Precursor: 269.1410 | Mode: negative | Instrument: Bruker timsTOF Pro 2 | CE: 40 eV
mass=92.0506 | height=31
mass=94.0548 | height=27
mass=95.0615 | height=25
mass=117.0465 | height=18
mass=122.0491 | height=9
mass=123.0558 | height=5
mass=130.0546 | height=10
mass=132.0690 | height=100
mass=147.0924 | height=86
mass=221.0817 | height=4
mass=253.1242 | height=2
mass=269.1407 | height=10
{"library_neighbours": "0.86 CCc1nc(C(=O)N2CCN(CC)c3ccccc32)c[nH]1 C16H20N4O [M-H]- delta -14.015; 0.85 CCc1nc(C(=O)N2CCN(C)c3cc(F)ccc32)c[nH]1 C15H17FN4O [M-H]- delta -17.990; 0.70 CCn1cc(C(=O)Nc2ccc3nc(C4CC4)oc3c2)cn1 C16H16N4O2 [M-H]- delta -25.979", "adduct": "[M-H]-", "candidate_formulas": "C7H20ClFN8 (-0.3 ppm), C15H18N4O (+0.8 ppm), C14H22O5 (+5.7 ppm), C9H23ClN4O3 (+8.9 ppm); 16 CHNOPSFCl formulas within 10 ppm", "formula": "C15H18N4O", "fragments": "147.0924 C9H11N2-; 132.0690 C8H8N2-; 130.0546 C8H6N2-; 122.0491 C6H6N2O-; 117.0465 C7H5N2-; 95.0615 C5H7N2-; 94.0548 C5H6N2-; 92.0506 C6H6N-", "rdbe": "9", "smiles": "N1(C(=O)c2c[nH]c(CC)n2)CCN(C)c2ccccc21"}
